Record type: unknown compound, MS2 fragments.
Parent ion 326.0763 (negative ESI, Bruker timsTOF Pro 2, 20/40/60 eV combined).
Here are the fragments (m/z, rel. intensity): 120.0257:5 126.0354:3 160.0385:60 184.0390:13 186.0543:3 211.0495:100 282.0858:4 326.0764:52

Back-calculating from [M-H]-, 326.0763 + 1.0073 yields a neutral mass of 327.0836 Da.
Mass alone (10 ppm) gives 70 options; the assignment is C14H12F3N3O3, error +1.5 ppm, RDBE 9.
Assigned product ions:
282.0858 C13H11F3N3O-, loss of carbon dioxide (CO2)
211.0495 C10H6F3N2-, loss of C4H5NO3
126.0354 C9H4N-, loss of C5H7F3N2O3
Which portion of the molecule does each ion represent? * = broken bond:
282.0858 *C(C)NC(=O)c1ccn(-c2cccc(C(F)(F)F)c2)n1
211.0495 *c1ccn(-c2cccc(C(F)(F)F)c2)n1
Final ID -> CC(NC(=O)c1ccn(-c2cccc(C(F)(F)F)c2)n1)C(=O)O | C14H12F3N3O3
